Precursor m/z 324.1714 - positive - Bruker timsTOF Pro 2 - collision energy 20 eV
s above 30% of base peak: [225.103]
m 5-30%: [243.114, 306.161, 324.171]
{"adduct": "[M+H]+", "candidate_formulas": "C11H23ClFN7O (+1.4 ppm), C10H23FN7O2P (+2.0 ppm), C19H21N3O2 (+2.3 ppm), C16H25ClF3N (+4.2 ppm), C11H25N5O4S (+4.3 ppm); 28 CHNOPSFCl formulas within 10 ppm", "formula": "C19H21N3O2", "precursor_ion": "C19H22N3O2+", "fragments": "306.161 C19H20N3O+; 225.103 C14H13N2O+", "smiles": "C(O)C(CC#C)NC(=O)c1nn(-c2ccccc2C)c2c1CCC2"}
